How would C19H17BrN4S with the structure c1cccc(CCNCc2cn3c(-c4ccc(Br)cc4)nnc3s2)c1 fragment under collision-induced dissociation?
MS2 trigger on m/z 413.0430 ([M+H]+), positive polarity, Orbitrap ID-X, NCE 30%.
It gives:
strong (>30%): 291.9539 [C11H7BrN3S+] 279.9539 [C10H7BrN3S+]
medium (5-30%): 413.0430 [C19H18BrN4S+] 111.0008
weak (<5%): 99.0009 134.0963 [C9H12N+] 105.0696 [C8H9+]
